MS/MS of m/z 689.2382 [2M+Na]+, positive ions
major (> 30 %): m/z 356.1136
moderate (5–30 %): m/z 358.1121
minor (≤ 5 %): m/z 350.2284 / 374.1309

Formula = C17H20ClN3O2
Fragments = 356.1136 C17H20ClN3NaO2+
Instrument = Bruker timsTOF Pro 2
Collision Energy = 20 eV
Ccs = 259.3
